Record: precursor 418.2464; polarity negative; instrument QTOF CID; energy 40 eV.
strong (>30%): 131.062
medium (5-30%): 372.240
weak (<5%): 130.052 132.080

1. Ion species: [M+HCOO]-
2. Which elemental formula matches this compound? C20H31N5O2
3. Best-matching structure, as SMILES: C(C)(C)(O)CN1CCN(C(=O)NCCn2c(C)nc3ccccc32)CC1C
